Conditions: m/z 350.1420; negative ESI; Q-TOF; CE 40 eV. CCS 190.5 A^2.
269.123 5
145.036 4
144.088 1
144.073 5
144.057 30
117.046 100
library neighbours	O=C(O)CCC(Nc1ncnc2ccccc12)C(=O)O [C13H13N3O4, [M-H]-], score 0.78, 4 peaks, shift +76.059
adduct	[M-H]-
neutral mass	351.1495
candidate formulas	C19H18FN5O (-0.7 ppm), C13H23ClF5N3 (-2.2 ppm), C16H19F2N5O2 (-4.0 ppm), C11H22F5N5S (-6.6 ppm), C15H24ClF2N3O2 (-9.2 ppm); 50 CHNOPSFCl formulas within 10 ppm
formula	C19H18FN5O
fragments	144.057 C8H6N3-, 117.046 C7H5N2-
smiles	O=C(Nc1c(F)cccc1N1CCCC1)c1ncn(-c2ccccc2)n1
